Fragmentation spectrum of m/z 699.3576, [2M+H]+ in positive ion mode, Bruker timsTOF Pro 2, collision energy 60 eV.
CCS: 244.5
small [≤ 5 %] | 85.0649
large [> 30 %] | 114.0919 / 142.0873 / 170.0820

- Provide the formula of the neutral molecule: C16H23N5O4
- Major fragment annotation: 170.0820 C8H12NO3+, 142.0873 C7H12NO2+, 114.0919 C6H12NO+
- Moieties: amide, lactam, alcohol, piperazine, pyrazole
- Propose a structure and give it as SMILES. c1c(N2CCN(C(=O)CN3CCCCC(O)C3=O)CC2=O)cnn1C
- Proposed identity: 3-hydroxy-1-{2-[4-(1-methyl-1H-pyrazol-4-yl)-3-oxopiperazin-1-yl]-2-oxoethyl}azepan-2-one
